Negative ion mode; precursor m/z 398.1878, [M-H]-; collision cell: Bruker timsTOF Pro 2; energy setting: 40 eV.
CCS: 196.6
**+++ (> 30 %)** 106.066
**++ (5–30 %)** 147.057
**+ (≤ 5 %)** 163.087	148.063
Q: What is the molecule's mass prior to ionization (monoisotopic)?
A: 399.1947
Q: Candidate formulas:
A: C16H27FN7O2P (+0.7 ppm), C25H25N3O2 (+1.0 ppm), C12H30ClN9O2S (+4.8 ppm), C16H32F2N3O2PS (+7.5 ppm), C14H31ClFN7OS (-8.2 ppm); 79 CHNOPSFCl formulas within 10 ppm
Q: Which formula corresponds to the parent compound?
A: C25H25N3O2
Q: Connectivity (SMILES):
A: COc1ccc(-c2[nH]c3ccccc3c2CCC(=O)N(C)Cc2cccnc2)cc1
Q: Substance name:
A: 3-[2-(4-methoxyphenyl)-1H-indol-3-yl]-N-methyl-N-[(pyridin-3-yl)methyl]propanamide
